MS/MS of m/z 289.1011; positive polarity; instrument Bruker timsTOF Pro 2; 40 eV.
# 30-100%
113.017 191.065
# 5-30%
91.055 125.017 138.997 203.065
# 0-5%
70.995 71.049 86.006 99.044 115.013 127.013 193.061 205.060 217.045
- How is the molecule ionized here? [M+H]+
- Identify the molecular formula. C15H16N2O2S
- Connectivity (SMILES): O=C(Nc1nc(Cc2ccccc2)cs1)C1CCOC1
